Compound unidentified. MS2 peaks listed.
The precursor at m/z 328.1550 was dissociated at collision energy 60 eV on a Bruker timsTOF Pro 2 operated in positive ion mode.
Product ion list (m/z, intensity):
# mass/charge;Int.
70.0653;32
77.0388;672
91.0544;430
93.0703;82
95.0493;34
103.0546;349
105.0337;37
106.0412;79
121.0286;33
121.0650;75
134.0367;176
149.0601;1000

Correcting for [M+H]+, the parent compound comes out at 328.1550 - 1.0073 = 327.1477 Da.
38 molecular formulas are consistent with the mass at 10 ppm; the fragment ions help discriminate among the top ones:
C12H21N7O2S -0.1 ppm, 100%
C16H22FNO5 -1.5 ppm, 100%
C19H21NO4 +2.0 ppm, 100%
Result: C19H21NO4 (+2.0 ppm, RDBE 10). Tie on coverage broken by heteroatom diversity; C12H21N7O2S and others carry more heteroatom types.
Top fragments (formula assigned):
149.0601 C9H9O2+, loss of C10H13NO2
134.0367 C8H6O2+, loss of C11H16NO2
103.0546 C8H7+, loss of C11H15NO4
91.0544 C7H7+, loss of C12H15NO4; benzyl/tropylium
77.0388 C6H5+, loss of C13H17NO4; phenyl
Fragments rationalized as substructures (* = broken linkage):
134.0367 *C1COc2ccccc2O1
103.0546 *c1ccc(CC)cc1*
77.0388 *c1ccccc1*
The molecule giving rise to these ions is CCc1ccc(C(=O)N(C)CC2COc3ccccc3O2)c(O)c1 (C19H21NO4).
